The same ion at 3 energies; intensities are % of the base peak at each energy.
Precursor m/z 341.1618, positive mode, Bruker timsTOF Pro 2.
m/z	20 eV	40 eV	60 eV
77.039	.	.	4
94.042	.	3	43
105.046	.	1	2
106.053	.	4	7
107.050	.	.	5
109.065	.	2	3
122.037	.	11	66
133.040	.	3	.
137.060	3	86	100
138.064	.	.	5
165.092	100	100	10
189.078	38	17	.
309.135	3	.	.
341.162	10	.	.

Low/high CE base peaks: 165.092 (C10H13O2+) / 137.060 (C8H9O2+).
- Adduct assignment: [M+H]+
- Elemental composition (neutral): C18H20N4O3
- Output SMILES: CCOc1cc(CNc2cc(-c3nc(C)no3)ccn2)ccc1OC
